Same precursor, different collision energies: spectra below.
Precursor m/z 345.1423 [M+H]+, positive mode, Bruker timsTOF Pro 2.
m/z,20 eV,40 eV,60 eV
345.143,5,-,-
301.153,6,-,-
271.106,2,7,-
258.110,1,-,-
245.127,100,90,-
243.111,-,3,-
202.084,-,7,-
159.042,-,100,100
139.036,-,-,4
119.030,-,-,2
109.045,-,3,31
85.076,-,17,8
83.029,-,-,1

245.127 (C12H16F3N2+) is most intense at low collision energy but is overtaken by 159.042 (C8H6F3+) at high collision energy.
{"formula": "C16H19F3N2O3", "smiles": "CC(C(=O)O)C(=O)N1CCN(Cc2ccc(C(F)(F)F)cc2)CC1"}
